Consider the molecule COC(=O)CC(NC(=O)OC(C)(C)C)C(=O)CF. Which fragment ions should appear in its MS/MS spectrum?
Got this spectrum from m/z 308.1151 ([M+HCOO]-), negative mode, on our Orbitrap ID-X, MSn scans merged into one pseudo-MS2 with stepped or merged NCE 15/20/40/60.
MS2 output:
m=188.0357;h=0.09 m=168.0299;h=0.41 m=136.0039;h=0.78 m=125.0242;h=0.03 m=98.0246;h=0.05 m=68.0141;h=0.03 m=65.9984;h=0.49 m=64.0190;h=0.20 m=44.9978;h=1.00 m=41.9982;h=0.09
